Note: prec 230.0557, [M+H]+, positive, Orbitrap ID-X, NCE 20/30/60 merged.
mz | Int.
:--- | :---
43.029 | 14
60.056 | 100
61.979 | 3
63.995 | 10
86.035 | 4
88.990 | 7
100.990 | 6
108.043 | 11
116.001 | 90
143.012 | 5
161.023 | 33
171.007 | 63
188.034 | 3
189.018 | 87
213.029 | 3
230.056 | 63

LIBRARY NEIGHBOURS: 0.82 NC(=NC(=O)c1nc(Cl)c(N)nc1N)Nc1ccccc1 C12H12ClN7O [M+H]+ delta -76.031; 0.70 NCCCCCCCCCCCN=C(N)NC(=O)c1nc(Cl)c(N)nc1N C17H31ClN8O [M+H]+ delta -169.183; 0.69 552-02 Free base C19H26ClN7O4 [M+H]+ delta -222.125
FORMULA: C6H8ClN7O
RDBE: 6
SMILES: Nc1nc(N)c(C(=O)N=C(N)N)nc1Cl
NAME: Amiloride
